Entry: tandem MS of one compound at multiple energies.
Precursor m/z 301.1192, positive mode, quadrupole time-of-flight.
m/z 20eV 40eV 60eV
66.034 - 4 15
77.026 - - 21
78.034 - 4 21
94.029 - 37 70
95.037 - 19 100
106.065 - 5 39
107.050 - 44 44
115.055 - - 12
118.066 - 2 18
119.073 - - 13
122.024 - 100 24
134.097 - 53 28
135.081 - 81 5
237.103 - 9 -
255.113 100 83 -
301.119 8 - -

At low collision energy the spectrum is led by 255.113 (C15H15N2O2+); at high energy, 95.037 (C5H5NO+) takes over.
{"adduct": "[M+H]+", "fragments": "255.113 C15H15N2O2+; 135.081 C9H11O+; 134.097 C9H12N+; 122.024 C6H4NO2+; 119.073 C8H9N+; 118.066 C8H8N+; 115.055 C9H7+; 95.037 C5H5NO+", "formula": "C16H16N2O4", "smiles": "CC(C)(C(=O)O)c1ccc(NC(=O)c2cc[nH]c(=O)c2)cc1", "name": "2-methyl-2-[4-(2-oxo-1,2-dihydropyridine-4-amido)phenyl]propanoic acid"}
